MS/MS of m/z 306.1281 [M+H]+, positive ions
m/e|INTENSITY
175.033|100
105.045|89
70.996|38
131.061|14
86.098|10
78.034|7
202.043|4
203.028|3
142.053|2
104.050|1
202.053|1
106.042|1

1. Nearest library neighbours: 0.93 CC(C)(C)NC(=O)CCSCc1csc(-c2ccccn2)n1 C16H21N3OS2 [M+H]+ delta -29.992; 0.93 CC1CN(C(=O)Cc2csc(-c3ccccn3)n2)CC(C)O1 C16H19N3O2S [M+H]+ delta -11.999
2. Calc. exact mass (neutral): 305.1198
3. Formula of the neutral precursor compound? C15H19N3O2S
4. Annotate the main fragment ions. 202.043 C10H8N3S+; 175.033 C9H7N2S+; 86.098 C5H12N+; 78.034 C5H4N+
5. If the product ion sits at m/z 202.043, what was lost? C5H12O2
6. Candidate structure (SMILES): CCC(NC(=O)Cc1csc(-c2ccccn2)n1)C(C)O
7. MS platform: Bruker timsTOF Pro 2
8. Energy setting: 60 eV
